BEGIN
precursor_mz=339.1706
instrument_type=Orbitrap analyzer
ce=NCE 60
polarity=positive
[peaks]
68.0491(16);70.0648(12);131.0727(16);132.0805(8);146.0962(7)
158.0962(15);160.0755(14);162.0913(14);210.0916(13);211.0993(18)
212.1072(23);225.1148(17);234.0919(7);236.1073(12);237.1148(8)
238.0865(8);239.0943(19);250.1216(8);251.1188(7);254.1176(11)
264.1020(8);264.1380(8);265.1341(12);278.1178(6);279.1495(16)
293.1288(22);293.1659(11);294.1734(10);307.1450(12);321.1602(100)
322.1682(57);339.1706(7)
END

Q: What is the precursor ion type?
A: [M+H]+
Q: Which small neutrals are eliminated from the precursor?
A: H2O (water) to 321.1602
Q: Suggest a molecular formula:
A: C20H22N2O3
Q: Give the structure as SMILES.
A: [O-][N+]12CC=CC34CCC5C(CC1)c1ccc(OC)cc1N(C(=O)C3)C542
